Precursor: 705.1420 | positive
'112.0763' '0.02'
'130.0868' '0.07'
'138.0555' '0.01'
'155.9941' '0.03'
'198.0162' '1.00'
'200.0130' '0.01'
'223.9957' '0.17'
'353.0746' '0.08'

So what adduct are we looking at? [2M+H]+
Neutral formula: C14H16N4O3S2
Precursor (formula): C28H33N8O6S4+
Structure, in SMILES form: Cc1ccsc1-c1nsc(NC(=O)NC2CCC(C(=O)O)C2)n1
Instrument: Bruker timsTOF Pro 2
CE: 60 eV
CCS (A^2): 266.3
